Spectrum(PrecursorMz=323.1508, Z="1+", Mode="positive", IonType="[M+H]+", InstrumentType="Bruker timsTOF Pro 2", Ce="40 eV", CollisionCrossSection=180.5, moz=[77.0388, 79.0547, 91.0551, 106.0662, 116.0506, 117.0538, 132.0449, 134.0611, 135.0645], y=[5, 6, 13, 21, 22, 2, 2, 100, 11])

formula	C18H18N4O2
groups	amide, aniline nitrogen, nitrile, benzene ring, pyridine, pyrrolidine
smiles	CNc1ccccc1C(=O)N1CCC(Oc2ccc(C#N)cn2)C1
